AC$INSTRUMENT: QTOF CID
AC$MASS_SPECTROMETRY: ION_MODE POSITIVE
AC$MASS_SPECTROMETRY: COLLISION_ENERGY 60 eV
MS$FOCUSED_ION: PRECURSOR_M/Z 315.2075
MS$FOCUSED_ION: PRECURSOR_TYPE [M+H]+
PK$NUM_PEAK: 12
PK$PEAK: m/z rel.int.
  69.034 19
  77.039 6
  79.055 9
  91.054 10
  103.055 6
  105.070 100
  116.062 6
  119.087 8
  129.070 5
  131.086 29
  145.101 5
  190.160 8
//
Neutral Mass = 314.1994
Formula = C19H26N2O2
Rdbe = 8
Groups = amide; benzene ring; piperidine
Smiles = Cc1ccc(CC2CCCN(C(=O)CNC(=O)C3CC3)C2)cc1
Name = N-(2-{3-[(4-methylphenyl)methyl]piperidin-1-yl}-2-oxoethyl)cyclopropanecarboxamide
